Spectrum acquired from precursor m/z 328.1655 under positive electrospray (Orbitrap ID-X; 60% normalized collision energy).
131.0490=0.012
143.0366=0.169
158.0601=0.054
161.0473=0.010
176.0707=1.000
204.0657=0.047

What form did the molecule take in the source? [M+H]+. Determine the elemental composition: C18H21N3O3. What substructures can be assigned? amide, methoxy, benzene ring, pyridine. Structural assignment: CNC(=O)C1(NC(=O)c2cc3ccccc3c(OC)n2)CCCC1.
